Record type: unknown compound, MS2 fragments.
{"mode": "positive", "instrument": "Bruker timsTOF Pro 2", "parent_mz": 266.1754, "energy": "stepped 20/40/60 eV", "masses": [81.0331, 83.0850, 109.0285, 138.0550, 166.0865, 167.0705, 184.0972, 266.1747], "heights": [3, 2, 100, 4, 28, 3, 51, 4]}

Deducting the [M+H]+ adduct from the precursor gives 266.1754 - 1.0073 = 265.1681 Da.
There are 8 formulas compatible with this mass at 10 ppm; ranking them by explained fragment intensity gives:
C15H23NO3 +1.2 ppm, 97%
C8H23N7OS -1.3 ppm, 41%
C13H25F2NS +2.1 ppm, 28%
C8H20FN7O2 +7.1 ppm, 16%
C15H23NO3 explains the most fragment signal, so it is taken as the formula (+1.2 ppm, 5 rings plus double bonds).
Proposed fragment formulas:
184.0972 C9H14NO3+, loss of C6H10
166.0865 C9H12NO2+, loss of C6H12O
138.0550 C7H8NO2+, loss of C8H16O
109.0285 C6H5O2+, loss of C9H19NO
Final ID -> Cc1ccoc1C(=O)N(CCCO)C1CCCCC1 | C15H23NO3
